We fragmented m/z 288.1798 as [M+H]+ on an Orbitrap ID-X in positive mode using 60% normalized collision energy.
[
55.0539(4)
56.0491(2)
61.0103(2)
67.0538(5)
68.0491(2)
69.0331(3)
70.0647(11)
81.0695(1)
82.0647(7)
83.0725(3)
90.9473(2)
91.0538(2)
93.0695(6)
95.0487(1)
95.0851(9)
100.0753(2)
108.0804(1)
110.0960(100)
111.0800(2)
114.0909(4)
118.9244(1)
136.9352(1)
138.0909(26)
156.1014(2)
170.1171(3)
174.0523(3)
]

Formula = C14H25NO5
Fragments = 138.0909 C8H12NO+; 110.0960 C7H12N+; 70.0647 C4H8N+
Diagnostic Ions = 70.0647 = pyrrolinium (proline/pyrrolidine immonium)
Smiles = COC(=O)C(C)C(O)C1CCCN1C(=O)OC(C)(C)C
Name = N-Boc-dolaproine-methyl
